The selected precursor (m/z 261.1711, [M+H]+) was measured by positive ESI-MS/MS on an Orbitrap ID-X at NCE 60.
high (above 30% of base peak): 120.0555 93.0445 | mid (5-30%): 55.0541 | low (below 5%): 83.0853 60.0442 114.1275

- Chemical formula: C14H20N4O
- Determine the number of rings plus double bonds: 7
- Inferred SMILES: CN(C(=O)C1NCc2ncncc21)C1CCCCC1
